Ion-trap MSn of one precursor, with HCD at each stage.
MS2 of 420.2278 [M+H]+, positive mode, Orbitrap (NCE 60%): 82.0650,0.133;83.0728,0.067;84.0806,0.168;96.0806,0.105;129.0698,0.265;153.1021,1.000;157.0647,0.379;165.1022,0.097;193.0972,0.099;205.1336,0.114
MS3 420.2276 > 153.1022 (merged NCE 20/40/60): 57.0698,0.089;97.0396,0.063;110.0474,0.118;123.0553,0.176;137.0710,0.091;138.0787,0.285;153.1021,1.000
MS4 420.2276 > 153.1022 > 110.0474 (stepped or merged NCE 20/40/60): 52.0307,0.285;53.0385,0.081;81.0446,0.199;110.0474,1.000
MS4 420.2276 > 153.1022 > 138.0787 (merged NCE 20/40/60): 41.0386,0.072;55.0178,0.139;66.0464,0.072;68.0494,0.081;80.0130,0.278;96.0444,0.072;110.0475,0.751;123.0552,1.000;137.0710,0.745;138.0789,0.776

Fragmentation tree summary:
C25H30N3O3+ -(C17H17NO2)-> C8H13N2O+ -(C3H7)-> C5H6N2O+
C25H30N3O3+ -(C17H17NO2)-> C8H13N2O+ -(CH3)-> C7H10N2O+
Neutral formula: C25H29N3O3. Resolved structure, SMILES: CC(C)(C)c1ccc(=O)n(C2CCN(C(=O)COc3ccc4ccccc4c3)CC2)n1.
